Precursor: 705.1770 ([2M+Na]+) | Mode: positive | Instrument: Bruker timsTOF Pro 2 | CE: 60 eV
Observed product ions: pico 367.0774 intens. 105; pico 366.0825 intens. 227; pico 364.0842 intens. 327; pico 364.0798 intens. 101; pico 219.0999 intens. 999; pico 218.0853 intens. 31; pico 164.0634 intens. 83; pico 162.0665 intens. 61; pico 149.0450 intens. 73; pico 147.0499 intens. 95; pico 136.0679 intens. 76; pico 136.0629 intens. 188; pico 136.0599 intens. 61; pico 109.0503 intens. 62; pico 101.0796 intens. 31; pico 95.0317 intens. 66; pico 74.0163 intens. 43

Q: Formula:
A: C15H17ClFN3O3
Q: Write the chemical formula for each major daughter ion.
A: 162.0665 C8H8N3O+
Q: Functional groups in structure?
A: amide, benzene ring, aryl fluoride, aryl chloride
Q: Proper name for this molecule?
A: 2-(2-chloro-4-fluorophenoxy)-N-[(3-ethyl-1,2,4-oxadiazol-5-yl)methyl]-N-methylpropanamide
Q: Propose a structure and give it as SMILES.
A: CCc1noc(CN(C)C(=O)C(C)Oc2ccc(F)cc2Cl)n1
